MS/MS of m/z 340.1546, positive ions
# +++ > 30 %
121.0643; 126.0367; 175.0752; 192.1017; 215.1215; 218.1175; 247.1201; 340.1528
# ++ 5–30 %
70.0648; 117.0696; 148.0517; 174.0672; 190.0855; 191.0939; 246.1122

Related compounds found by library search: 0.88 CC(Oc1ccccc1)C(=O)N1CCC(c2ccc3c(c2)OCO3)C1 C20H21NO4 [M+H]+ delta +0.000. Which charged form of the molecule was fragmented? [M+H]+. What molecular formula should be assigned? C21H17N5. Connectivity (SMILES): c1ccc(Cn2c3ccccc3n3c(Nc4ccccc4)nnc23)cc1. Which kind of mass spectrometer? Orbitrap ID-X. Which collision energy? NCE 30%.
